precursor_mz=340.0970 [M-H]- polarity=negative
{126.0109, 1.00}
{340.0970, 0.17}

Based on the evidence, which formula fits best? C17H16ClN5O. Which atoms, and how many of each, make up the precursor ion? C17H15ClN5O-. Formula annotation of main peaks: 126.0109 C6H5ClN-. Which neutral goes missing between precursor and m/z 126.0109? C11H10N4O. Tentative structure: Cn1nc(-c2ccccn2)cc1CNC(=O)Nc1ccccc1Cl. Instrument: Orbitrap ID-X. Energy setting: 15% (normalized).
